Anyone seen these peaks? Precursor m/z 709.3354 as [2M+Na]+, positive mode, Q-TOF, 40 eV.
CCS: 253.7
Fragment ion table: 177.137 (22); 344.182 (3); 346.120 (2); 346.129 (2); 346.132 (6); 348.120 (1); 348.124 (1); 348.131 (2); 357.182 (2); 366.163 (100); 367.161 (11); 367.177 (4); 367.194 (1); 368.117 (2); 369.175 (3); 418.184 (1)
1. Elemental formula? C19H25N3OS
2. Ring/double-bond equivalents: 9
3. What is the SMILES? O=C(NCc1csc2ccccc12)N1CCCC(N2CCCC2)C1
